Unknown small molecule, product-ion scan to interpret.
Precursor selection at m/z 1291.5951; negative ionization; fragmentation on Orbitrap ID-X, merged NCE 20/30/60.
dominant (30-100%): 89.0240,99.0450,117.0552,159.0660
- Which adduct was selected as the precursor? [M-H]-
- Exact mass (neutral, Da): 1292.6037
- State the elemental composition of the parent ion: C61H95O29-
- Formula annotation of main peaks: 159.0660 C7H11O4-, 117.0552 C5H9O3-, 89.0240 C3H5O3-
- Anyone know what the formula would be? C61H96O29
- RDBE: 14
- Best-matching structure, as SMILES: C1OC(OC2C(O)COC(OC3C(O)C(C(=O)O)OC(OC4CCC5(C)C(CCC6(C)C5CC=C5C7CC(C)(C)C(OC(=O)C(C)(CC)OC(C)=O)C(OC(C)=O)C7(CO)C(O)C(O)C56C)C4(C)C)C3OC3OC(CO)C(O)C(O)C3O)C2O)C(O)C(O)C1O
